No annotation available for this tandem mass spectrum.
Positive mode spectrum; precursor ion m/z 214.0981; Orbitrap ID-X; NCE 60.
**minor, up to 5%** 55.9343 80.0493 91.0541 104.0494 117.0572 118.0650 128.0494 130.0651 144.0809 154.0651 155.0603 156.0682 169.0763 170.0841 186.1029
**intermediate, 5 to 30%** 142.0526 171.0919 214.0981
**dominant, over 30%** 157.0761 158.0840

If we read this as [M+H]+, the neutral should be 214.0981 - 1.0073 = 213.0908 Da.
Formula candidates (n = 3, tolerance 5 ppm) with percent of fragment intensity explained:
C9H12FN3O2 -2.5 ppm, 5%
C12H11N3O +2.9 ppm, 99%
C10H16NO2P -4.9 ppm, 5%
Discriminating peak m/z 158.0840: C12H11N3O explains as C10H10N2+; C9H12FN3O2 has no candidate.
On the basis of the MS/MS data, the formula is C12H11N3O (+2.9 ppm; 9 rings and double bonds).
Explained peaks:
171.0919 C11H11N2+, loss of isocyanic acid (CHNO)
169.0763 C11H9N2+, loss of formamide (or NH3 + CO) (CH3NO)
158.0840 C10H10N2+, loss of C2H2NO
157.0761 C10H9N2+, loss of C2H3NO
156.0682 C10H8N2+, loss of C2H4NO
142.0526 C9H6N2+, loss of C3H6NO
104.0494 C7H6N+, loss of C5H6N2O
Fragmentation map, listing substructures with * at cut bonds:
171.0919 *CCc1[nH]c(-c2ccncc2)cc1*
169.0763 *CCc1[nH]c(-c2ccncc2)cc1*
158.0840 *Cc1[nH]c(-c2ccncc2)cc1*
157.0761 *Cc1[nH]c(-c2ccncc2)cc1*
Everything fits [nH]1c(-c2ccncc2)cc2c1CCNC2=O, a C12H11N3O molecule.
